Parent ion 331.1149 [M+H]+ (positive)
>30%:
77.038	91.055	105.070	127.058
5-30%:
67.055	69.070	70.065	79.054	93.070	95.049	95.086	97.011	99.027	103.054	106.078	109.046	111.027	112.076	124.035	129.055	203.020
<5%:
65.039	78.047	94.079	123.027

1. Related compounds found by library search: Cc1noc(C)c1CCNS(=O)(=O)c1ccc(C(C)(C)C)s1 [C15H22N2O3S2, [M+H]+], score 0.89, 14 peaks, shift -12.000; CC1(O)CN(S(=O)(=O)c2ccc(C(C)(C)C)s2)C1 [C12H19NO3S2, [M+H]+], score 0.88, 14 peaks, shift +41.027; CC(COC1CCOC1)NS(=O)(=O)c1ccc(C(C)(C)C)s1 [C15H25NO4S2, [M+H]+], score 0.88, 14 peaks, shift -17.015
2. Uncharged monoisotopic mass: 330.1072
3. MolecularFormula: C14H22N2O3S2
4. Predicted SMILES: CC(C)(C)c1ccc(S(=O)(=O)NC2(CC(N)=O)CCC2)s1
5. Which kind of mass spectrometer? Bruker timsTOF Pro 2
6. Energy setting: 60 eV
7. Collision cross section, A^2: 177.5
